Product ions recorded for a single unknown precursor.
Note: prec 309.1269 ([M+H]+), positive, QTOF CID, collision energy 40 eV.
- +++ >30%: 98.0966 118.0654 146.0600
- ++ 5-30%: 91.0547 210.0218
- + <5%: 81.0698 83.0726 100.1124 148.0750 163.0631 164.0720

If [M+H]+ is correct, the neutral compound is 309.1269 - 1.0073 = 308.1196 Da.
43 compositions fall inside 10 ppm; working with C15H20N2O3S (+0.5 ppm; RDBE 7).
Observed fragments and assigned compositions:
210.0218 C9H8NO3S+, loss of C6H13N
146.0600 C9H8NO+, loss of C6H13NO2S
118.0654 C8H8N+, loss of C7H13NO3S
98.0966 C6H12N+, loss of C9H9NO3S
91.0547 C7H7+, loss of C8H14N2O3S; benzyl/tropylium
Substructure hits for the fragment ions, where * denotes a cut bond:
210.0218 *S(=O)(=O)c1ccc2c(c1)C(=O)NCC2
146.0600 *c1ccc2c(c1)C(=O)NCC2
98.0966 *N1CCC(C)(C)C1
The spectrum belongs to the C15H20N2O3S compound CC1(C)CCN(S(=O)(=O)c2ccc3c(c2)C(=O)NCC3)C1.
